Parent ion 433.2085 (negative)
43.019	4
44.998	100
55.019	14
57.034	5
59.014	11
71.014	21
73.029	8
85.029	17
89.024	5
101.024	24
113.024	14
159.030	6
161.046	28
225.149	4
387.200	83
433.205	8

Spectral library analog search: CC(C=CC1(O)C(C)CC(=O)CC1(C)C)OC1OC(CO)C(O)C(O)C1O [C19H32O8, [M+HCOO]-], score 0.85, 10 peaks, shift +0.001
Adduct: [M+HCOO]-
Proposed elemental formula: C19H32O8
Compound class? Prenol lipids / Terpene glycosides
Can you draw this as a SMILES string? C1(O)C(CO)OC(OC2C(C)=C(CCC(C)=O)C(C)(C)CC2O)C(O)C1O
MS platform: Orbitrap ID-X, MSn scans merged into one pseudo-MS2
Energy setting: stepped or merged NCE 20/30/40/60
